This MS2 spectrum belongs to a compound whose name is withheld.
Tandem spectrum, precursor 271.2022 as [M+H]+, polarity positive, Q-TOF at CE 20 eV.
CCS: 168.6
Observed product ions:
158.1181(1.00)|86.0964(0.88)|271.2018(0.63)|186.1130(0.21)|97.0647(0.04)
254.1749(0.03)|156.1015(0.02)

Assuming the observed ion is [M+H]+, M is 271.2022 - 1.0073 = 270.1949 Da.
For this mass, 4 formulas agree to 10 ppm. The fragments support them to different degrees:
C14H26N2O3 +2.1 ppm, 100%
C12H23FN6 -7.0 ppm, 52%
C7H23FN8O2 +7.9 ppm, 52%
C14H26F4 -7.9 ppm, 0%
Evidence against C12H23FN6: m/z 158.1181 is matched only by C8H16NO2+ from C14H26N2O3.
Of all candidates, C14H26N2O3 explains the product ions best (+2.1 ppm, RDBE 3).
Consistent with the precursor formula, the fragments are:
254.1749 C14H24NO3+, loss of ammonia (H3N)
186.1130 C9H16NO3+, loss of C5H11N
158.1181 C8H16NO2+, loss of C6H11NO
97.0647 C6H9O+, loss of C8H18N2O2
86.0964 C5H12N+, loss of C9H15NO3
Putative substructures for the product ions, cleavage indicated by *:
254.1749 *C(CCCC)C(=O)N1CCOC2(CCOCC2)C1
186.1130 *C(=O)N1CCOC2(CCOCC2)C1
158.1181 *N1CCOC2(CCOCC2)C1
86.0964 *C(N)CCCC
Compound: CCCCC(N)C(=O)N1CCOC2(CCOCC2)C1; Formula: C14H26N2O3
